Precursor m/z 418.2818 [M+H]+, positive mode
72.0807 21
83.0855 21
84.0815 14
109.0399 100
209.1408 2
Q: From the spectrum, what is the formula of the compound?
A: C22H35N5O3
Q: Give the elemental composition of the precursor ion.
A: C22H36N5O3+
Q: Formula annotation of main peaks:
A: 109.0399 C5H5N2O+; 83.0855 C6H11+; 72.0807 C4H10N+
Q: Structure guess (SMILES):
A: C1(NC(=O)c2cnn(C)c2)CCN(C(=O)C(NC(=O)C2CCCCC2)C(C)C)CC1
Q: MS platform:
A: Bruker timsTOF Pro 2
Q: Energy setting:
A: 60 eV
Q: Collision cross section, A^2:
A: 206.2
